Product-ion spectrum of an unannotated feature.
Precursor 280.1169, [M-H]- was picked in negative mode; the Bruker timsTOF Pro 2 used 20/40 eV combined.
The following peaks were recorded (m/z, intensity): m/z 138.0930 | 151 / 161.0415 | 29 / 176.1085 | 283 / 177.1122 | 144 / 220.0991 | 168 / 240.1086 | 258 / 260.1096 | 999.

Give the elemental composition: C12H18F3NO3. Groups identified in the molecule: carboxylic acid; amide; piperidine; trifluoromethyl. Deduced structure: CC(C(=O)N1CCCC(CCC(=O)O)C1)C(F)(F)F.
